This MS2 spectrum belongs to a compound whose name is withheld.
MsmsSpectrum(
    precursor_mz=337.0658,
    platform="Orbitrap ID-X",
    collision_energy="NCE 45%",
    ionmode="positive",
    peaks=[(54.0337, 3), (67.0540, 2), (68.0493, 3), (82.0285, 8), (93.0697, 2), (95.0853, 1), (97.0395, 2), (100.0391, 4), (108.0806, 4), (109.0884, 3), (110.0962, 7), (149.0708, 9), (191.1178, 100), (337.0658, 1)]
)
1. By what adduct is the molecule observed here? [M+H]+
2. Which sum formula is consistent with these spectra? C14H17BrN4O
3. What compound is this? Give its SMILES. Brc1cnn(C2CC3CCC(C2)N3Cc2cocn2)c1
